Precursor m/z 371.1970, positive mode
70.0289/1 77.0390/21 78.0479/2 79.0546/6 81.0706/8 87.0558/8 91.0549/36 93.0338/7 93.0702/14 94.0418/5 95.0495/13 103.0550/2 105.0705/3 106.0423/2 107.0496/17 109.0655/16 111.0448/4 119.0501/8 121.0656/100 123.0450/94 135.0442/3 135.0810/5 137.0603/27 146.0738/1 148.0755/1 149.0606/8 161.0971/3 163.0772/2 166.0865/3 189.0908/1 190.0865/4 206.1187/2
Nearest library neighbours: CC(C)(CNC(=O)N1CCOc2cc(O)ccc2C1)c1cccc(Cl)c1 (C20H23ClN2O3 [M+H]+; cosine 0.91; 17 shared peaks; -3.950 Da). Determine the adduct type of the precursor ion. [M+H]+. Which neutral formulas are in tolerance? C21H26N2O4 (+1.3 ppm), C11H27FN8O3S (-3.7 ppm), C19H25F3N2O2 (+7.9 ppm), C13H27FN4O7 (+9.0 ppm); 63 CHNOPSFCl formulas within 10 ppm. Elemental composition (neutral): C21H26N2O4. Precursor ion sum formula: C21H27N2O4+. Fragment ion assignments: 137.0603 C8H9O2+, 123.0450 C7H7O2+, 121.0656 C8H9O+, 109.0655 C7H9O+, 107.0496 C7H7O+, 93.0702 C7H9+, 91.0549 C7H7+, 77.0390 C6H5+. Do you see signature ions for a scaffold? 107.0496 = hydroxybenzyl, 91.0549 = benzyl/tropylium, 77.0390 = phenyl. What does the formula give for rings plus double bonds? 10. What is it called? 8-hydroxy-N-[2-(3-methoxyphenyl)-2-methylpropyl]-2,3,4,5-tetrahydro-1,4-benzoxazepine-4-carboxamide. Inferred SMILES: COc1cccc(C(C)(C)CNC(=O)N2CCOc3cc(O)ccc3C2)c1. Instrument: Bruker timsTOF Pro 2. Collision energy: 60 eV. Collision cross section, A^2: 181.2.
